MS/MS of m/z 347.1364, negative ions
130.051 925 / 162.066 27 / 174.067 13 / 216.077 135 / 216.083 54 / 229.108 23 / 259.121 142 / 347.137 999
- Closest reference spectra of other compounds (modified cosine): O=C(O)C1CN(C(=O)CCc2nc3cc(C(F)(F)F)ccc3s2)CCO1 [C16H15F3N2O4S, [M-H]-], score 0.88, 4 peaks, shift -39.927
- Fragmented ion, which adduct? [M-H]-
- Candidate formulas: C16H20N4O5 (+0.9 ppm), C12H24F3N2O4P (+3.2 ppm), C9H23ClF2N8S (+4.0 ppm), C21H26Cl2 (+7.2 ppm), C15H21N6O2P (-7.7 ppm); 69 CHNOPSFCl formulas within 10 ppm
- Based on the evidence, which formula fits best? C16H20N4O5
- Which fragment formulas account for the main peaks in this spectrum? 259.121 C13H15N4O2-, 216.077 C11H10N3O2-, 130.051 C5H8NO3-
- Give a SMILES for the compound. c1(CCC(=O)N2CCOC(C(=O)O)C2)c(C)nc2cc(O)nn2c1C
- Common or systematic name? 4-(3-{2-hydroxy-5,7-dimethylpyrazolo[1,5-a]pyrimidin-6-yl}propanoyl)morpholine-2-carboxylic acid
- Which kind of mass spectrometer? Bruker timsTOF Pro 2
- Which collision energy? stepped 20/40/60 eV
- Collision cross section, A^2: 182.9
